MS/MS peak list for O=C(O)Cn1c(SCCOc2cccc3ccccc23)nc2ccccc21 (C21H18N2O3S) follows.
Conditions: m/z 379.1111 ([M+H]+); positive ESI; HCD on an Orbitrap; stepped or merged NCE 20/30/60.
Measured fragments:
379.111	100
351.080	4
235.054	50
209.038	8
208.030	19
207.022	34
190.019	4
189.048	7
176.040	4
171.080	26
164.040	19
163.032	26
162.025	4
161.017	10
153.070	6
152.062	4
143.085	9
128.062	17
119.060	12
115.054	10
